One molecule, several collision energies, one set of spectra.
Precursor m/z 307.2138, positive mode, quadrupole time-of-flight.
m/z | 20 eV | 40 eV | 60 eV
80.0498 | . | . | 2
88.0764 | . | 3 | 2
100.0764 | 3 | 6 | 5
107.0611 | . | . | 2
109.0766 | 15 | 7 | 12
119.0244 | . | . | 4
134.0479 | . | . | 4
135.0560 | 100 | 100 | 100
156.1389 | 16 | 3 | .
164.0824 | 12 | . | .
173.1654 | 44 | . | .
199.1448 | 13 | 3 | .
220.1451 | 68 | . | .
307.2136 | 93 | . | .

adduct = [M+H]+
formula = C16H26N4O2
name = 1-[3-methyl-2-(morpholin-4-yl)butyl]-3-(2-methylpyridin-4-yl)urea
smiles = Cc1cc(NC(=O)NCC(C(C)C)N2CCOCC2)ccn1
